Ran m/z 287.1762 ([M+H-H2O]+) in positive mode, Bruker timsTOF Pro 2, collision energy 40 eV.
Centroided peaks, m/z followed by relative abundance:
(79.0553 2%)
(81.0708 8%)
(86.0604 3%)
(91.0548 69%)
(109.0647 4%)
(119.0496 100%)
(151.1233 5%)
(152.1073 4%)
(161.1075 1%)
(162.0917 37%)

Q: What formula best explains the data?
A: C17H24N2O3
Q: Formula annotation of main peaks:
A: 162.0917 C10H12NO+; 151.1233 C9H15N2+; 119.0496 C8H7O+; 91.0548 C7H7+; 81.0708 C6H9+
Q: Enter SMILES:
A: Cc1cccc(C(=O)NCCNC(=O)CC2(O)CCCC2)c1
Q: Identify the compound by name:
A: 2-(1-hydroxycyclopentyl)-N-{2-[(3-methylphenyl)formamido]ethyl}acetamide
